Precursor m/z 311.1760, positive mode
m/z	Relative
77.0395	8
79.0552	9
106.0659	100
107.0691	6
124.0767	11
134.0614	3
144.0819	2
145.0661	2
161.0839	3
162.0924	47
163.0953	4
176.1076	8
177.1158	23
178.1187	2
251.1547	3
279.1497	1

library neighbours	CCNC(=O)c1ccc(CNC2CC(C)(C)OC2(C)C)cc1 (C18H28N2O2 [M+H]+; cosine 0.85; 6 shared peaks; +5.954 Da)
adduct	[M+H]+
neutral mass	310.1681
candidate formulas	C16H23FN2O3 (-1.8 ppm), C19H22N2O2 (+1.9 ppm), C12H27FN4S2 (+8.4 ppm); 26 CHNOPSFCl formulas within 10 ppm
formula	C19H22N2O2
fragments	251.1547 C17H19N2+, 177.1158 C11H15NO+, 176.1076 C11H14NO+, 162.0924 C10H12NO+, 161.0839 C10H11NO+, 106.0659 C7H8N+, 79.0552 C6H7+, 77.0395 C6H5+
diagnostic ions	77.0395 = phenyl
name	1-(4-ethylpyridine-2-carbonyl)-8-methoxy-5-methyl-1,2,3,4-tetrahydroquinoline
smiles	CCc1ccnc(C(=O)N2CCCc3c(C)ccc(OC)c32)c1
instrument	Bruker timsTOF Pro 2
collision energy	40 eV
ccs	170.2
